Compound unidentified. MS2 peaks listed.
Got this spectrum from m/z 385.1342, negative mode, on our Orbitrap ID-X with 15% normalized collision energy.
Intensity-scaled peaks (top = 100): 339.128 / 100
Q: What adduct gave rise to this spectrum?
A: [M+HCOO]-
Q: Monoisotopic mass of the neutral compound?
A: 340.1358
Q: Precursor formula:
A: C19H21N4O3S-
Q: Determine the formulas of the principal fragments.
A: 339.128 C18H19N4OS-
Q: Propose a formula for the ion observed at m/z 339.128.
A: C18H19N4OS-
Q: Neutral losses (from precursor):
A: CH2O2 (formic acid from the adduct) to 339.128
Q: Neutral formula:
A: C18H20N4OS
Q: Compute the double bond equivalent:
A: 11
Q: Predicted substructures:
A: amide; benzene ring; pyrazole; thiazole
Q: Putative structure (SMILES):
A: Cc1nc(C)c(-c2cc(C(=O)NCCCc3ccccc3)n[nH]2)s1
